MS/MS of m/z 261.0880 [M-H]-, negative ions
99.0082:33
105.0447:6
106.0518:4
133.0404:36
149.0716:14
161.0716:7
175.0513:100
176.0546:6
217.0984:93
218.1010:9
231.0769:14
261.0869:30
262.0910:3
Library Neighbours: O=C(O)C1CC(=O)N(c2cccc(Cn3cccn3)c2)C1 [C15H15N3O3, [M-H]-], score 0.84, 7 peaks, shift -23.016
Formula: C13H14N2O4
Fragments: 231.0769 C12H11N2O3-, 217.0984 C12H13N2O2-, 175.0513 C9H7N2O2-, 161.0716 C9H9N2O-, 149.0716 C8H9N2O-, 133.0404 C7H5N2O-, 105.0447 C6H5N2-, 99.0082 C4H3O3-
Smiles: C1C(=O)N(c2ccc(NC(C)=O)cc2)CC1C(=O)O
Name: 1-(4-acetamidophenyl)-5-oxopyrrolidine-3-carboxylic acid
Instrument: Bruker timsTOF Pro 2
Collision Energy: 20/40/60 eV combined
Ccs: 189.9
